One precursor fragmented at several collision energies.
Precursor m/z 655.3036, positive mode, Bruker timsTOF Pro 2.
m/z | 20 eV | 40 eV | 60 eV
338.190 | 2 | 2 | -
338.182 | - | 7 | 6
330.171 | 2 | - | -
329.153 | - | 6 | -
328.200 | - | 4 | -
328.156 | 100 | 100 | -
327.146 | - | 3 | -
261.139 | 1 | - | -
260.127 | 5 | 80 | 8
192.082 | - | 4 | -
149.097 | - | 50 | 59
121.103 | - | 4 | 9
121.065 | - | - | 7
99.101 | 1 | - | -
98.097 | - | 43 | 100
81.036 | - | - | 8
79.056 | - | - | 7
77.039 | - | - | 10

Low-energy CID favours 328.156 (C19H22NO4+), whereas high-energy CID favours 98.097 (C6H12N+).
ADDUCT: [2M+H]+
FRAGMENTS: 328.156 C19H22NO4+; 260.127 C15H18NO3+; 149.097 C10H13O+; 98.097 C6H12N+
FORMULA: C19H21NO4
SMILES: CC1CCN(C(=O)Cc2ccc(C(=O)O)cc2)C(c2ccco2)C1
